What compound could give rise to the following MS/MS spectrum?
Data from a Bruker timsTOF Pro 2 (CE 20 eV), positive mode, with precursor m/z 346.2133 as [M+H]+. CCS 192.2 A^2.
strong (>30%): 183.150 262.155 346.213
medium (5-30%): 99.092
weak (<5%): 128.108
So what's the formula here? C19H27N3O3. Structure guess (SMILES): CC(C)CC(=O)N1CCN(CC(=O)N2CCOc3ccccc32)CC1.
